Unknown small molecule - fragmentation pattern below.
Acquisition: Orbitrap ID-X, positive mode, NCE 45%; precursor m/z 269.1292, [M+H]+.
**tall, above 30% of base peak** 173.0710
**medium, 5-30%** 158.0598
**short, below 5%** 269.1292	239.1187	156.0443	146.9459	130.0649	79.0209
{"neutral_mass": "268.1212", "precursor_ion": "C16H17N2O2+", "fragments": "173.0710 C10H9N2O+, 158.0598 C10H8NO+, 156.0443 C10H6NO+, 130.0649 C9H8N+", "formula": "C16H16N2O2", "rdbe": "10", "groups": "amide, alcohol, benzene ring, pyridine", "smiles": "O=C(NC1C=CC(CO)C1)c1cccc2cnccc12"}
